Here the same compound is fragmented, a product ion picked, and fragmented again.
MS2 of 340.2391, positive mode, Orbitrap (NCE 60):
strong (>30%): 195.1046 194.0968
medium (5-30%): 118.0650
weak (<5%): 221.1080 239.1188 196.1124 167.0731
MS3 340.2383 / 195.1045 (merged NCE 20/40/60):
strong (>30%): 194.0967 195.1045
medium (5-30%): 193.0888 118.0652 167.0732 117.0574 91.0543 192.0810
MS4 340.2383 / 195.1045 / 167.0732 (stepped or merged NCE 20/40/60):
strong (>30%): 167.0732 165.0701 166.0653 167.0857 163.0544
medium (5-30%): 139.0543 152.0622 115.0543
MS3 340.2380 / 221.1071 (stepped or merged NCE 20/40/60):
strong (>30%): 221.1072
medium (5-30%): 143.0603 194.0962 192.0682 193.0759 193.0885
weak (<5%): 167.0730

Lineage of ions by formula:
C21H30N3O+, minus C7H17N2O gives C14H13N+, minus C2H4 gives C12H9N+
C21H30N3O+, minus C6H17NO gives C15H13N2+
1. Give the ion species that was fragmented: [M+H]+
2. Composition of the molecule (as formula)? C21H29N3O
3. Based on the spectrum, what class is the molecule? Pheniramines
4. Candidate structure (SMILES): O=C(N)C(CCN(C(C)C)C(C)C)(c1ccccc1)c1ccccn1
5. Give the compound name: disopyramide
